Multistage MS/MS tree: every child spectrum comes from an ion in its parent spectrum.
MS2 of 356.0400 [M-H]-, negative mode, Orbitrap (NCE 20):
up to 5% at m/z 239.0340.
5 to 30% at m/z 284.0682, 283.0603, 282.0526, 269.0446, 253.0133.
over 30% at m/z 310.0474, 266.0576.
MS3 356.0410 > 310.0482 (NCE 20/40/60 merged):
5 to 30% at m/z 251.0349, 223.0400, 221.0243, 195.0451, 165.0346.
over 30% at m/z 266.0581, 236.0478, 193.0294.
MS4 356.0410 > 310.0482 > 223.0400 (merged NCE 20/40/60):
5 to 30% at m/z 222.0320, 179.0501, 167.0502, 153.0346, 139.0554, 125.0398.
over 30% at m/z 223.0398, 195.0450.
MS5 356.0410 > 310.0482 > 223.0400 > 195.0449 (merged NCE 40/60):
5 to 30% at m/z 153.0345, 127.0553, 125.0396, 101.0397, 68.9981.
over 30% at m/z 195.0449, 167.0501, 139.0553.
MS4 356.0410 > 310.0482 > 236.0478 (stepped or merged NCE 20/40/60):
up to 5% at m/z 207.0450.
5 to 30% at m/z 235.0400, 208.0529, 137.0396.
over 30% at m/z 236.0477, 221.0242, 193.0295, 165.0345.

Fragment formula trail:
C17H10NO8- -(NO2)-> C17H10O6- -(C2H2O3)-> C15H8O3-
{"formula": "C17H11NO8", "class": "Benzenoids / Phenanthrenes and derivatives", "np_class": "Alkaloids > Tyrosine alkaloids", "smiles": "COc1cc(O)cc2c1cc([N+](=O)[O-])c1c(C(=O)O)cc3c(c12)OCO3", "name": "Aristolochic acid d", "main_genus": "Aristolochia"}
